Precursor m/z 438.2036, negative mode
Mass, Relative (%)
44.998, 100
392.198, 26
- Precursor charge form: [M+HCOO]-
- Formula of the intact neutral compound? C23H27N3O3
- Peak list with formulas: 392.198 C23H26N3O3-
- NEUTRAL_LOSSES: CH2O2 (formic acid from the adduct) to 392.198
- Functional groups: amide; aniline nitrogen; benzene ring; morpholine
- Which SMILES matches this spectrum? CC(C(=O)NCc1ccc(C(=O)N2CCOCC2)cc1)N1CCc2ccccc21
- Instrument: Orbitrap ID-X
- Collision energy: NCE 20%
